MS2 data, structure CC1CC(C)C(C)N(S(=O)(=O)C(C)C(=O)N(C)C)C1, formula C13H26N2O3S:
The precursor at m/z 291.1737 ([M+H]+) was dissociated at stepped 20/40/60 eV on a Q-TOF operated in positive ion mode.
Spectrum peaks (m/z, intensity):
69.0703 / 2 | 70.0660 / 3 | 72.0449 / 7 | 72.0813 / 54 | 100.0761 / 31
112.1128 / 4 | 128.1437 / 52 | 154.1593 / 3 | 164.0380 / 100 | 291.1742 / 5
CCS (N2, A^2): 163.8
